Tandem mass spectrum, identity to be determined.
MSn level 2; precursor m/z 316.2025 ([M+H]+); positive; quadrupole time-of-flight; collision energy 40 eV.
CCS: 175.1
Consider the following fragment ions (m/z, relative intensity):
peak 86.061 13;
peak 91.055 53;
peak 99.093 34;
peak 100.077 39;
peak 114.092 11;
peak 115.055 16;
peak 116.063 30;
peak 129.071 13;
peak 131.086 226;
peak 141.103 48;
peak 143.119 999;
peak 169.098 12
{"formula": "C18H25N3O2", "smiles": "O=C(NCc1ccc(C2CC2)cc1)N1CCN2CCOCC2C1"}
